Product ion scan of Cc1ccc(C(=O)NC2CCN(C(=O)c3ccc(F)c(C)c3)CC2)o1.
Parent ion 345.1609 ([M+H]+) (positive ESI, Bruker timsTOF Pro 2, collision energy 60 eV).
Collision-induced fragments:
# strong (30-100%)
109.0451; 137.0403
# medium (5-30%)
83.0292
# weak (0-5%)
89.0386; 95.0292; 122.0409
